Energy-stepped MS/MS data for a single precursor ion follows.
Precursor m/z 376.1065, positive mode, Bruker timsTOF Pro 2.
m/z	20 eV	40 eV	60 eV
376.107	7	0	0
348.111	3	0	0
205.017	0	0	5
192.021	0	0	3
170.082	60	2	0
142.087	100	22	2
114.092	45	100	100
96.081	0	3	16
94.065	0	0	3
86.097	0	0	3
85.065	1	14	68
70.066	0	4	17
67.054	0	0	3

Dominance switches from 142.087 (C7H12NO2+) to 114.092 (C6H12NO+) across the collision energy range.
Adduct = [M+H]+
Fragments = 142.087 C7H12NO2+; 114.092 C6H12NO+; 96.081 C6H10N+; 85.065 C5H9O+; 70.066 C4H8N+
Formula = C18H18ClN3O4
Smiles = o1c(-c2noc(CN3CCCCC(O)C3=O)n2)cc2cc(Cl)cc(C)c12
